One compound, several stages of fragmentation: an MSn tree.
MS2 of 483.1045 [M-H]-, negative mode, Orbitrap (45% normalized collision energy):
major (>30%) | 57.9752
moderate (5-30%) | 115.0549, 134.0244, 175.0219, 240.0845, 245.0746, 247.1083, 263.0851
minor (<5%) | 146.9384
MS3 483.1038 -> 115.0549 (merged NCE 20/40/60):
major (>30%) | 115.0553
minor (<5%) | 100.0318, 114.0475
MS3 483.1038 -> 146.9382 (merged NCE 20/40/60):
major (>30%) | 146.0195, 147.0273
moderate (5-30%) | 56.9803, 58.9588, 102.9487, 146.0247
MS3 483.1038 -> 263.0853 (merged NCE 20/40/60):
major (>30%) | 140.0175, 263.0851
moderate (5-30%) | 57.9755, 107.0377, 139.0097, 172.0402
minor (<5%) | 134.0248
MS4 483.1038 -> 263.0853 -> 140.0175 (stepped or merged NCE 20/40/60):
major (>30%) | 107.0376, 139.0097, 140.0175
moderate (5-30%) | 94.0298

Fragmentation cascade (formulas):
C24H23N2O5S2- -(C15H16N2O5S2)-> C9H7-
C24H23N2O5S2- -(C11H8O3S)-> C13H15N2O2S- -(C7H9NO)-> C6H6NOS-
Q: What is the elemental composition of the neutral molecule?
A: C24H24N2O5S2
Q: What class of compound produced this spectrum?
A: Benzene and substituted derivatives / Benzoic acids and derivatives
Q: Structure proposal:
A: N(C(=O)CCCCCN1C(=O)C(=Cc2ccc(C)cc2)SC1=S)c1ccc(C(=O)O)c(O)c1
